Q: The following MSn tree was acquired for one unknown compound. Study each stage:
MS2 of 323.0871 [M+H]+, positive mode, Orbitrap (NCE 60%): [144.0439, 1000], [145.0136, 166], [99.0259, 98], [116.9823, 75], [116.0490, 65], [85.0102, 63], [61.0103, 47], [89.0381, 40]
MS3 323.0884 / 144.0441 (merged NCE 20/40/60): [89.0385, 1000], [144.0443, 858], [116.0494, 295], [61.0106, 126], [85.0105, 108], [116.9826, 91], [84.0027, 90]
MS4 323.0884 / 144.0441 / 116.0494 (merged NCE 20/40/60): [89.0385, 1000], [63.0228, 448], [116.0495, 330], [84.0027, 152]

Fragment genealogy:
C15H19N2O2S2+, minus C6H13NOS2 gives C9H6NO+, minus CO gives C8H6N+
Neutral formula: C15H18N2O2S2
Resolved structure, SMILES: O=C(NCC1(O)CSCCSC1)c1cc2ccccc2[nH]1
